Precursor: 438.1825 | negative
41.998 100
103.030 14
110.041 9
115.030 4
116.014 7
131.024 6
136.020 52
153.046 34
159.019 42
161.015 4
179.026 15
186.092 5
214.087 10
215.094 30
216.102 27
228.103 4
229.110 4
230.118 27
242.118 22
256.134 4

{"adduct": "[M-H]-", "formula": "C24H26FN3O4", "precursor_ion": "C24H25FN3O4-", "rdbe": "13", "smiles": "C(=O)(Nc1ccc(F)c(C(N)=O)c1)N1CC2(CCCC2)c2cc3c(cc2C1C)OCCO3", "instrument": "Orbitrap ID-X", "collision_energy": "60% (normalized)"}
